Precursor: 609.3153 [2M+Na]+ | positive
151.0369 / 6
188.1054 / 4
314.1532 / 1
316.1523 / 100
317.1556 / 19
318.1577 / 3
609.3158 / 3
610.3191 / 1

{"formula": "C16H23NO4", "precursor_ion": "C32H46N2NaO8+", "smiles": "CCC(C)Oc1cccc(NC(=O)CC(C)(C)C(=O)O)c1", "instrument": "Bruker timsTOF Pro 2", "collision_energy": "20/40/60 eV combined", "ccs": "246.0"}
